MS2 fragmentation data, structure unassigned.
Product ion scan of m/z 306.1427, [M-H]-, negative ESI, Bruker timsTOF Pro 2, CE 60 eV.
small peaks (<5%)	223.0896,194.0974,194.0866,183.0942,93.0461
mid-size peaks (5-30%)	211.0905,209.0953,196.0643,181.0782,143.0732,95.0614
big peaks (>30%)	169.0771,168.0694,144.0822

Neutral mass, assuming [M-H]-: 306.1427 + 1.0073 = 307.1500 Da.
Taking C16H19F2N3O from the 21 candidates at 10 ppm (+1.2 ppm error, RDBE 8).
The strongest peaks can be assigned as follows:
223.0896 C14H11N2O-, loss of C2H7F2N
196.0643 C12H8N2O-, loss of C4H10F2N
169.0771 C11H9N2-, loss of C5H9F2NO
168.0694 C11H8N2-, loss of C5H10F2NO
144.0822 C10H10N-, loss of C6H8F2N2O
143.0732 C10H9N-, loss of C6H9F2N2O
95.0614 C5H7N2-, loss of C11H11F2NO
Structure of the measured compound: 2-[2-(difluoromethyl)piperazine-1-carbonyl]-4,6-dimethyl-1H-indole, C16H19F2N3O, Cc1cc(C)c2cc(C(=O)N3CCNCC3C(F)F)[nH]c2c1.
